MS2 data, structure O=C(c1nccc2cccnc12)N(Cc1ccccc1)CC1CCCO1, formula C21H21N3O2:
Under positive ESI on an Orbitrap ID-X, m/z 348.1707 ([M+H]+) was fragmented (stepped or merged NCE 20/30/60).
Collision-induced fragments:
ProductMz;Int.;ion
65.038;4;C5H5+
85.065;3;C5H9O+
91.054;100;C7H7+
129.045;2;C8H5N2+
131.060;6;C8H7N2+
147.055;15;
186.066;11;C10H8N3O+
190.123;3;C12H16NO+
238.098;3;C14H12N3O+
256.108;6;C14H14N3O2+
264.113;3;C16H14N3O+
348.171;35;C21H22N3O2+
